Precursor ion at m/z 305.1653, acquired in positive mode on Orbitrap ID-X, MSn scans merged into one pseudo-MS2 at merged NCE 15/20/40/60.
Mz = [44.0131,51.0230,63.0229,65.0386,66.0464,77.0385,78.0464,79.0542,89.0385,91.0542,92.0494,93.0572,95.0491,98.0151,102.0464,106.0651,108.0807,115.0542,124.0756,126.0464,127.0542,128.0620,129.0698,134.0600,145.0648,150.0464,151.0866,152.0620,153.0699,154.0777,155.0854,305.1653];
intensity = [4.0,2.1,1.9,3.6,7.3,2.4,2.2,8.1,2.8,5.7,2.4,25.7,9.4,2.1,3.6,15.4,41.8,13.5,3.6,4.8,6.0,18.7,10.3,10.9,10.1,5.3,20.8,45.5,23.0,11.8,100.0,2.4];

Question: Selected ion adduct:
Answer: [M+H]+
Question: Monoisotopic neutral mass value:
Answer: 304.1576
Question: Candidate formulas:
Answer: C20H20N2O (+1.5 ppm), C8H23F2N6O2P (-2.6 ppm), C10H18F2N8O (+2.8 ppm), C10H21FN8S (-4.5 ppm), C19H25ClO (-4.5 ppm); 13 CHNOPSFCl formulas within 5 ppm
Question: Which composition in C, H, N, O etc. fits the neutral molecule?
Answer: C20H20N2O
Question: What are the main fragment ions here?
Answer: 155.0854 C12H11+, 153.0699 C12H9+, 152.0620 C12H8+, 108.0807 C7H10N+, 93.0572 C6H7N+
Question: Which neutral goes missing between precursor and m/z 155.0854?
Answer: C8H10N2O
Question: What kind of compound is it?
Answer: Benzenoids / Naphthalenes
Question: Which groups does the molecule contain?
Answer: amide, aniline nitrogen, benzene ring
Question: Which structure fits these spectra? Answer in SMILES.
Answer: Cc1ccc(N)cc1C(=O)NC(C)c1cccc2ccccc12
